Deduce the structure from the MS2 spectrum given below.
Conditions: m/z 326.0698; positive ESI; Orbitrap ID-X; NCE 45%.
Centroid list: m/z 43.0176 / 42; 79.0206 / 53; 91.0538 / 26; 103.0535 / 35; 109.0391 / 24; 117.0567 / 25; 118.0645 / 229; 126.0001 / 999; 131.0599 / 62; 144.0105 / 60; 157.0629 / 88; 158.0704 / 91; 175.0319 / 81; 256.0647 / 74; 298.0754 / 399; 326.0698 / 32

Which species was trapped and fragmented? [M+H]+
What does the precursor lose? CO (carbon monoxide) to 298.0754
Suggest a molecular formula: C15H11N5O2S
Deduced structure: Cc1ccc(-c2nnc3sc(-c4cc(C)on4)nn3c2=O)cc1
